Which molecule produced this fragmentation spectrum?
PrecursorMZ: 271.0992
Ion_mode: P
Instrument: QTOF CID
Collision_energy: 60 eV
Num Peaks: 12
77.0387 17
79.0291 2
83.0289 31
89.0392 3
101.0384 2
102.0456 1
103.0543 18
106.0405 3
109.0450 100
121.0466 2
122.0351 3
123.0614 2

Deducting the [M+H]+ adduct from the precursor gives 271.0992 - 1.0073 = 270.0919 Da.
Elemental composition C14H11FN4O (+0.9 ppm, RDBE 11), picked from 27 formulas within 10 ppm.
Explaining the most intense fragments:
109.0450 C7H6F+, loss of C7H6N4O; fluorobenzyl
103.0543 C8H7+, loss of C6H5FN4O
77.0387 C6H5+, loss of C8H7FN4O; phenyl
The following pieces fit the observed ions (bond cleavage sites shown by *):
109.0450 *Cc1ccc(F)cc1
103.0543 *CCc1ccc(*)cc1
77.0387 *c1ccc(*)cc1
Note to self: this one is Fc1ccc(CCc2nc(-c3cnccn3)no2)cc1, C14H11FN4O.
